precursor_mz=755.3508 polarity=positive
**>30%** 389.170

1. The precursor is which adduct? [2M+Na]+
2. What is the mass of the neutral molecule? 366.1804
3. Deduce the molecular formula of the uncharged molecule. C19H22N6O2
4. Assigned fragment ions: 389.170 C19H22N6NaO2+
5. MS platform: Bruker timsTOF Pro 2
6. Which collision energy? stepped 20/40/60 eV
7. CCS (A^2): 261.4
